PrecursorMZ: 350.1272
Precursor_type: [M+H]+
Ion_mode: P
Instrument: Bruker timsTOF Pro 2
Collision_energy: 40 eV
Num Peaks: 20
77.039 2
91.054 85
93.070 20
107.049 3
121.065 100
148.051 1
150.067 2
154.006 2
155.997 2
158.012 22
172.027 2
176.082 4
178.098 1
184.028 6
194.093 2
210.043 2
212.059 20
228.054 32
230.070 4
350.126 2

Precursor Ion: C17H21ClN3O3+
Fragments: 228.054 C9H11ClN3O2+; 121.065 C8H9O+; 91.054 C7H7+
Formula: C17H20ClN3O3
Groups: methoxy; aniline nitrogen; benzene ring; piperidine; aryl chloride
Smiles: COc1ccccc1COC1CCN(c2cn[nH]c(=O)c2Cl)CC1
Name: 4-chloro-5-{4-[(2-methoxyphenyl)methoxy]piperidin-1-yl}-2,3-dihydropyridazin-3-one
